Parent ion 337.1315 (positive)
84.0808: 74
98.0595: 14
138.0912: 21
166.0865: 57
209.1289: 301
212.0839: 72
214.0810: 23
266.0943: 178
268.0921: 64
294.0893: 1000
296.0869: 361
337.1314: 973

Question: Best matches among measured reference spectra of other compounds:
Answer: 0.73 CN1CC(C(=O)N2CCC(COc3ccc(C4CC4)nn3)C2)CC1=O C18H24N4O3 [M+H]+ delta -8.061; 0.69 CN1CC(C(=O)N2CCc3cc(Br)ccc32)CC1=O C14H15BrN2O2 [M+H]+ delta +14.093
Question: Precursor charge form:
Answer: [M+H]+
Question: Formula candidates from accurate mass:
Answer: C17H21ClN2O3 (+0.5 ppm), C15H23ClF2N2S (+1.1 ppm), C13H22FN2O5P (-2.4 ppm), C17H20O7 (+9.9 ppm); 66 CHNOPSFCl formulas within 10 ppm
Question: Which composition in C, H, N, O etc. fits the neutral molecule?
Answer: C17H21ClN2O3
Question: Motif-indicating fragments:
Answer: 84.0808 = tetrahydropyridinium (piperidine type)
Question: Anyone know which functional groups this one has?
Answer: amide; lactam; benzene ring; piperidine; aryl chloride
Question: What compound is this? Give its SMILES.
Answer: CN1CC(C(=O)N2CCC(Oc3ccccc3Cl)CC2)CC1=O
Question: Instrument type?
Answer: Bruker timsTOF Pro 2
Question: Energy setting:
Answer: 20 eV
Question: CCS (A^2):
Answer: 179.7
